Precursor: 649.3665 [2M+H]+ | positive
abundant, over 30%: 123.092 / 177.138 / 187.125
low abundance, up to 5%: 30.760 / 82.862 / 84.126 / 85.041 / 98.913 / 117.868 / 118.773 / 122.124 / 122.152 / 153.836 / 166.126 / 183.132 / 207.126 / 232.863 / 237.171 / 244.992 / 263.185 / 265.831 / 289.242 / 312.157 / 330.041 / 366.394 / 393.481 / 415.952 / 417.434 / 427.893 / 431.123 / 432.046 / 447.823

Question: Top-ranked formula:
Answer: C16H20N8
Question: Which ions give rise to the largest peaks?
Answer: 187.125 C12H15N2+; 177.138 C11H17N2+; 123.092 C7H11N2+
Question: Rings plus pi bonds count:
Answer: 11
Question: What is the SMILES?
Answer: n12ccnc(N3CC(C)(C)C3c3nccn3CC3CC3)c1nnn2
Question: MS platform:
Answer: Bruker timsTOF Pro 2
Question: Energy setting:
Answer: 60 eV
Question: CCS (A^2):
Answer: 232.6
